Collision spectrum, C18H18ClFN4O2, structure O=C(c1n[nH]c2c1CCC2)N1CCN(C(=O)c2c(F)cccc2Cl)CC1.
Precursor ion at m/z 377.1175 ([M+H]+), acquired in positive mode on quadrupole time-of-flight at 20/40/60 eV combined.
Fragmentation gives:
77.040 (3) 135.056 (100) 156.986 (11) 243.071 (5) 377.118 (53)
